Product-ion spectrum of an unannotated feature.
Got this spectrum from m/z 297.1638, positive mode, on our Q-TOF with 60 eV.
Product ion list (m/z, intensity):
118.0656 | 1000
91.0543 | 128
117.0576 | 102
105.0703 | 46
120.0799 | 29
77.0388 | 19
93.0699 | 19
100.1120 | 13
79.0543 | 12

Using [M+H]+, the arithmetic 297.1638 - 1.0073 gives 296.1565 Da for M.
23 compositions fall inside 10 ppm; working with C15H24N2O2S (+2.3 ppm; RDBE 5).
Annotated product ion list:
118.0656 C8H8N+, loss of C7H17NO2S
117.0576 C8H7N+, loss of C7H18NO2S
105.0703 C8H9+, loss of C7H16N2O2S
91.0543 C7H7+, loss of C8H18N2O2S; benzyl/tropylium
Fragment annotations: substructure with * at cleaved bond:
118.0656 *Cc1ccccc1CN*
117.0576 *Cc1ccccc1CN*
105.0703 *Cc1ccccc1C*
The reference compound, CS(=O)(=O)NCc1ccccc1CN1CCC(C)CC1, has the formula C15H24N2O2S.
